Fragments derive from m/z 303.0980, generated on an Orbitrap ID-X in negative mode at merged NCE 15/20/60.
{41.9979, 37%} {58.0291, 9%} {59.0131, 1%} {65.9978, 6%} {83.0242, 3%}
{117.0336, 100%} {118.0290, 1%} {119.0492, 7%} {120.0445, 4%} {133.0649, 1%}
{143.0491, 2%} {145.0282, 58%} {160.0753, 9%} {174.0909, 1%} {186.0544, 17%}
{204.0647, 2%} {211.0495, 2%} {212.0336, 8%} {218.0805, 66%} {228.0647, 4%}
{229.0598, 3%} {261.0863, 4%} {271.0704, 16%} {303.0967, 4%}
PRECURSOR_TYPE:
[M-H]-
Determine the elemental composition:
C15H16N2O5
Precursor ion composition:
C15H15N2O5-
Assign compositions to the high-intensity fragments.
271.0704 C14H11N2O4-, 218.0805 C12H12NO3-, 186.0544 C11H8NO2-, 160.0753 C10H10NO-, 145.0282 C9H5O2-, 117.0336 C8H5O-, 58.0291 C2H4NO-, 41.9979 CNO-
Do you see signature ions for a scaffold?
41.9979 = cyanate
Functional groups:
ester; amide; imide; methoxy; urea; benzene ring
Which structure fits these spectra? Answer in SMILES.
COC(=O)C1C2c3ccccc3OC1(C)NC(=O)N2C(C)=O
What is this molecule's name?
(Chimeric precursor selection)
